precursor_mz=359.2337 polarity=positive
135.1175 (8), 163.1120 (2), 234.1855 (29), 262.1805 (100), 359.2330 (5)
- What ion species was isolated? [M+H]+
- Candidate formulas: C21H30N2O3 (+2.2 ppm), C15H32F2N2O5 (-4.2 ppm), C19H27FN6 (-4.7 ppm), C21H30F4 (-5.4 ppm), C18H34N2O3S (-7.2 ppm); 29 CHNOPSFCl formulas within 10 ppm
- Provide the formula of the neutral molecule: C21H30N2O3
- Structure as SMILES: CC(C)C(NC(=O)C12CC3CC(CC(C3)C1)C2)C(=O)NCc1ccoc1
- MS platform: Bruker timsTOF Pro 2
- Collision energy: 20 eV
- Collision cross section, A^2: 191.9
